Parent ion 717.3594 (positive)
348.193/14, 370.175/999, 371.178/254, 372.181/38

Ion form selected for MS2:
[2M+Na]+
Give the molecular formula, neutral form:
C18H25N3O4
Assigned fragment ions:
370.175 C18H25N3NaO4+
Unsaturation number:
8
Which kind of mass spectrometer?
Bruker timsTOF Pro 2
Which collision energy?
20/40/60 eV combined
CCS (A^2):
254.1
